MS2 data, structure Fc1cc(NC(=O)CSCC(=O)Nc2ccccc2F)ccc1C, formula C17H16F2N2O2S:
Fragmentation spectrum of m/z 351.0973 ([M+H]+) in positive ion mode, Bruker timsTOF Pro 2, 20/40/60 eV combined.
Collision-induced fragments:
ABUNDANT (30-100%): 124.0562 [C7H7FN+]; 138.0719 [C8H9FN+]; 212.0547
LESS ABUNDANT (5-30%): 198.0389; 226.0339 [C10H9FNO2S+]; 240.0492 [C11H11FNO2S+]
LOW ABUNDANCE (0-5%): 77.0386 [C6H5+]; 109.0451 [C7H6F+]; 110.0528 [C7H7F+]; 111.0565; 170.0442; 214.0516
Collision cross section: 184.8
